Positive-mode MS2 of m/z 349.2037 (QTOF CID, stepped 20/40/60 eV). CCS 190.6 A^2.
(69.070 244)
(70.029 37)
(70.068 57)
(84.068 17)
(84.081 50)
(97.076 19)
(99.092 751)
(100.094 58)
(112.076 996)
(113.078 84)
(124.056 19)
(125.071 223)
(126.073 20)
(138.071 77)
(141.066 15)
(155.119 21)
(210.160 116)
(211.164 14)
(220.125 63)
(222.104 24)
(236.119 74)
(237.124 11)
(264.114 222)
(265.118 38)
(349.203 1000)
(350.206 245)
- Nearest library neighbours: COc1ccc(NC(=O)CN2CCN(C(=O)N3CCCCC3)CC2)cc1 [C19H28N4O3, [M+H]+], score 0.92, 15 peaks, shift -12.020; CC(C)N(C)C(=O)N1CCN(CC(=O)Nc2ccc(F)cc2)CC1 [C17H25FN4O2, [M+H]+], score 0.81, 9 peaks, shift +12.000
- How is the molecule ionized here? [M+H]+
- Deduce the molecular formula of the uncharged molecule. C18H25FN4O2
- Fragment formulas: 264.114 C13H15FN3O2+, 125.071 C6H9N2O+, 112.076 C6H10NO+, 99.092 C5H11N2+, 69.070 C5H9+
- What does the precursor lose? C5H11N (piperidine) to 264.114
- Groups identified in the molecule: amide; tertiary amine; urea; benzene ring; piperidine; piperazine; aryl fluoride
- Structure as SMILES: O=C(CN1CCN(C(=O)N2CCCCC2)CC1)Nc1ccc(F)cc1
